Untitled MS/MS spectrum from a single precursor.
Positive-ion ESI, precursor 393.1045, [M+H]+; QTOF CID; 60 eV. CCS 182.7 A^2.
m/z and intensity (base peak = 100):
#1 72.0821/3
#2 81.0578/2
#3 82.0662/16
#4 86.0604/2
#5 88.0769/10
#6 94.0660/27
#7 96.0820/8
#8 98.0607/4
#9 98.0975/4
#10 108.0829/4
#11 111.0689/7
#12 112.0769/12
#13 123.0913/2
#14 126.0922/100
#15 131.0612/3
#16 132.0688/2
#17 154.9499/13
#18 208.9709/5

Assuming [M+H]+, subtracting the adduct gives 393.1045 - 1.0073 = 392.0972 Da for the neutral.
Elemental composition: C16H21BrN6O, +3.1 ppm, RDBE 9.
Assigned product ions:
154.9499 C6H4Br+, loss of C10H18N6O
126.0922 C7H12NO+, loss of C9H10BrN5
112.0769 C6H10NO+, loss of C10H12BrN5
94.0660 C6H8N+, loss of C10H14BrN5O
82.0662 C5H8N+, loss of C11H14BrN5O
Product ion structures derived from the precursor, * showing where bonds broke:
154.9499 *c1ccccc1Br
126.0922 *COC1CCN(C)CC1*
112.0769 *OC1CCN(C)CC1*
94.0660 *C1CCN(C)CC1*
Formula C16H21BrN6O - structure CN1CCC2OCCN(Cc3nnnn3-c3ccccc3Br)C2C1.
Stereochemistry: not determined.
